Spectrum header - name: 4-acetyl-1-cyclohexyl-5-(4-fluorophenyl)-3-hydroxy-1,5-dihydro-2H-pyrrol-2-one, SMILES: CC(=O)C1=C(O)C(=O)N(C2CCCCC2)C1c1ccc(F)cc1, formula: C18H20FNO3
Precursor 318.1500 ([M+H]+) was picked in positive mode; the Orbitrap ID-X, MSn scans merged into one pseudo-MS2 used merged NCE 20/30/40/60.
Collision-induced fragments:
strong (>30%): 43.018 [C2H3O+] 75.023 [C6H3+] 121.045 [C8H6F+] 149.040 [C9H6FO+] 191.050 [C11H8FO2+]
medium (5-30%): 55.054 [C4H7+] 101.038 119.049 [C8H7O+] 236.072 [C12H11FNO3+] 276.140 [C16H19FNO2+] 318.150 [C18H21FNO3+]
